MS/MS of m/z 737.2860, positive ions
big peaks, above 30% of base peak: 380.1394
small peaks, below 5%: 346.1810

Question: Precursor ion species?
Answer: [2M+Na]+
Question: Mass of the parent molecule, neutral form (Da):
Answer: 357.1489
Question: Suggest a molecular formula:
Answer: C19H20FN3O3
Question: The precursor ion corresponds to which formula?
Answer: C38H40F2N6NaO6+
Question: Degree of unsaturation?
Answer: 11
Question: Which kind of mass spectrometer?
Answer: Bruker timsTOF Pro 2
Question: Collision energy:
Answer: 20 eV
Question: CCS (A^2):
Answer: 259.1
